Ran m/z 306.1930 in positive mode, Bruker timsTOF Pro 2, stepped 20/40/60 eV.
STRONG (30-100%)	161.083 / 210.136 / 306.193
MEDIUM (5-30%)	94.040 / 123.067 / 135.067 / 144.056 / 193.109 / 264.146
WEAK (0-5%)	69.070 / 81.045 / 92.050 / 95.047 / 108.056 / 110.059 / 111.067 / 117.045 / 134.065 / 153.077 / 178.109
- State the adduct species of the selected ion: [M+H]+
- Provide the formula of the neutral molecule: C15H23N5O2
- Give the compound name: rac-N-[(3R,4S)-1-(2-aminopyrimidin-4-yl)-4-methoxypyrrolidin-3-yl]-3-methylcyclobutane-1-carboxamide
- Molecular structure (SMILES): COC1CN(c2ccnc(N)n2)CC1NC(=O)C1CC(C)C1
